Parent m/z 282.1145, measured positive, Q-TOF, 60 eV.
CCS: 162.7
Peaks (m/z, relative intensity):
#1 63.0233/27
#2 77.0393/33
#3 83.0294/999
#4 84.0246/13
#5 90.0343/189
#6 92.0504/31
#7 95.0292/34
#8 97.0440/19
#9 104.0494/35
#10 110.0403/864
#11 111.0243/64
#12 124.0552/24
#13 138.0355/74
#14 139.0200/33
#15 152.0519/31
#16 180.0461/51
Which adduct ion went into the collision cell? [M+H]+
Empirical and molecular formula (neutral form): C14H16FNO4
Top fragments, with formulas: 138.0355 C7H5FNO+; 110.0403 C6H5FN+; 90.0343 C6H4N+
Top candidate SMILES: CC(=O)Nc1ccc(F)c(C(=O)OCC2(C)COC2)c1
